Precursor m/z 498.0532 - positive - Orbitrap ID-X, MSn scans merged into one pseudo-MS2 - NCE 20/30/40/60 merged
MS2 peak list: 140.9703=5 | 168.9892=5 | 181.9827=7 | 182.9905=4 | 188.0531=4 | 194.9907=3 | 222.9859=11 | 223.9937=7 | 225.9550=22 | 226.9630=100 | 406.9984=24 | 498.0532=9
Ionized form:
[M]+
Based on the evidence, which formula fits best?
C24H21ClN3OS3+
MS2 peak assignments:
406.9984 C17H14ClN3OS3+
Resolved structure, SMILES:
CCn1c(=Cc2scc[n+]2Cc2ccccc2)sc(=C2Sc3cc(Cl)ccc3N2C)c1=O
